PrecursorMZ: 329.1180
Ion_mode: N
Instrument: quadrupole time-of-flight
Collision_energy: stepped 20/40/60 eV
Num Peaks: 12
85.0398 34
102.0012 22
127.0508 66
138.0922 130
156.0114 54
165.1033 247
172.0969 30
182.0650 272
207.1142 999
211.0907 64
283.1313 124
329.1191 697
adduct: [M-H]-
neutral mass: 330.1249
precursor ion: C14H21N2O5S-
fragments: 283.1313 C13H19N2O5-; 207.1142 C11H15N2O2-; 182.0650 C9H12NOS-; 165.1033 C9H13N2O-; 138.0922 C8H12NO-
formula: C14H22N2O5S
rdbe: 5
groups: carboxylic acid; amide; methoxy; thioether; piperidine
smiles: COCC1(C(=O)O)CCN(C(=O)C2CSCN2C(C)=O)CC1
